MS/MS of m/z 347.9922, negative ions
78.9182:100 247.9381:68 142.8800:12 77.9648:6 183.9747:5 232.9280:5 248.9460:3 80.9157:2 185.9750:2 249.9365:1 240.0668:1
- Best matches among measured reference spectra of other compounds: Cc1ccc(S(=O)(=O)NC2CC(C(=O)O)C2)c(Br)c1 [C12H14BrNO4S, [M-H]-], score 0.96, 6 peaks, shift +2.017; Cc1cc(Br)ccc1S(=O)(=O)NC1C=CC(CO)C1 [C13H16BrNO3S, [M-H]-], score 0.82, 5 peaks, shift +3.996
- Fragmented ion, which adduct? [M-H]-
- Anyone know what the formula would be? C12H16BrNO4S
- Key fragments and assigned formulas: 247.9381 C7H7BrNO2S-; 232.9280 C7H6BrO2S-; 78.9182 Br-; 77.9648 NO2S-
- Which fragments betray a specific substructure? 78.9182 = bromide
- Output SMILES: Cc1ccc(Br)c(S(=O)(=O)NC(C(=O)O)C(C)C)c1
- Record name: (2S)-2-(2-bromo-5-methylbenzenesulfonamido)-3-methylbutanoic acid
- MS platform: Bruker timsTOF Pro 2
- Which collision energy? 40 eV
- CCS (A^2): 177.0
